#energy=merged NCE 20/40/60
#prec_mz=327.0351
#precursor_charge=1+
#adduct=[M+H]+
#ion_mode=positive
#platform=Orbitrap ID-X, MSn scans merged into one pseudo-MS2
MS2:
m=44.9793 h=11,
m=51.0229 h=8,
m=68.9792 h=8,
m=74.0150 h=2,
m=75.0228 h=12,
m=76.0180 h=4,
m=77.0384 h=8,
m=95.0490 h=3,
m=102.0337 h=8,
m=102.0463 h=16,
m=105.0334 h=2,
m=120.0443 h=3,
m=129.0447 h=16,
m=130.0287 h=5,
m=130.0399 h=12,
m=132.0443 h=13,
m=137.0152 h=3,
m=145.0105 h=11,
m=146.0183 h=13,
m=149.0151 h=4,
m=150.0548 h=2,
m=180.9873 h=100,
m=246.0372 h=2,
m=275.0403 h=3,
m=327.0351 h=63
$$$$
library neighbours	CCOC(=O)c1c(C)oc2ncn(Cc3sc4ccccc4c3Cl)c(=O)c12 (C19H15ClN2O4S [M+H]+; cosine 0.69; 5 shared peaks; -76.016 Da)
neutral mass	326.0281
formula	C17H11ClN2OS
fragments	180.9873 C9H6ClS+; 146.0183 C9H6S+; 145.0105 C9H5S+; 129.0447 C8H5N2+; 77.0384 C6H5+
diagnostic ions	77.0384 = phenyl
groups	benzene ring; thiophene; pyrimidine; aryl chloride
smiles	O=c1nc(Cc2csc3ccc(Cl)cc23)[nH]c2ccccc12
